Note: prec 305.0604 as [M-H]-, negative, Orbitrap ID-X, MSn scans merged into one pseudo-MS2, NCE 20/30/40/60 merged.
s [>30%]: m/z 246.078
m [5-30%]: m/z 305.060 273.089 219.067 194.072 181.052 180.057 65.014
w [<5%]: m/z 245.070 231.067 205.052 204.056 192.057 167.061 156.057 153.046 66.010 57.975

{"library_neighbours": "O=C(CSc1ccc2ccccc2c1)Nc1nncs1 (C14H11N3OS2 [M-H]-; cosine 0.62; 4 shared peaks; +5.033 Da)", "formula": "C15H10N6S", "precursor_ion": "C15H9N6S-", "groups": "nitrile; benzene ring; pyridine; imidazole", "name": "3-methyl-1-(1H-1,2,4-triazol-5-ylsulfanyl)pyrido[1,2-a]benzimidazole-4-carbonitrile", "smiles": "Cc1cc(Sc2ncn[nH]2)n2c(nc3ccccc32)c1C#N"}
